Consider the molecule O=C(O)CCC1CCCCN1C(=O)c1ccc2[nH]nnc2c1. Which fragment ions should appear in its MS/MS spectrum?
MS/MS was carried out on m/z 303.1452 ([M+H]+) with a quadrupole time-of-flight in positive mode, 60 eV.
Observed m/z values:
ions = [(146.035,0.095),(140.106,0.056),(118.041,0.047),(118.029,0.375),(91.019,0.033),(90.034,1.000),(79.054,0.021),(63.024,0.123),(62.016,0.027)]
